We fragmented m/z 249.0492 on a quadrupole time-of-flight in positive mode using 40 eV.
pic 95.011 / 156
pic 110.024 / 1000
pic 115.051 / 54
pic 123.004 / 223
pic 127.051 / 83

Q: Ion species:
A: [M+H-H2O]+
Q: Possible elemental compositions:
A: C9H15ClF4S (+2.2 ppm), C9H9F3N2O4 (+3.9 ppm), C11H10N2O6 (-5.3 ppm), C6H13F3N2O4S (-8.7 ppm); 38 CHNOPSFCl formulas within 10 ppm
Q: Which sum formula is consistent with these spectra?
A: C9H9F3N2O4
Q: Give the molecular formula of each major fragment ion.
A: 127.051 C5H7N2O2+, 110.024 C5H4NO2+, 95.011 C3H2F3+
Q: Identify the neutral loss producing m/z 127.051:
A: C4HF3O
Q: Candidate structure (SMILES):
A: Cc1cc(C(=O)NC(CC(=O)O)C(F)(F)F)no1
